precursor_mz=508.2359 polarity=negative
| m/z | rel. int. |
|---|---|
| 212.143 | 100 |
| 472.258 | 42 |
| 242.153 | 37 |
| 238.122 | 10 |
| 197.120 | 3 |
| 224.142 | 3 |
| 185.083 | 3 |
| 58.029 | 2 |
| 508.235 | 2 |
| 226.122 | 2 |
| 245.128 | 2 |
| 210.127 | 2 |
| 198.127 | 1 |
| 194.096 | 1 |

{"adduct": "[M+Cl]-", "formula": "C29H35N3O3", "neutral_losses": "ClH (hydrogen chloride) to 472.258", "smiles": "CCc1cccc2c3c([nH]c12)C(CC)(CC(=O)NCC1CC(=O)N(Cc2ccccc2)C1)OCC3", "instrument": "Orbitrap ID-X", "collision_energy": "merged NCE 20/30/60"}
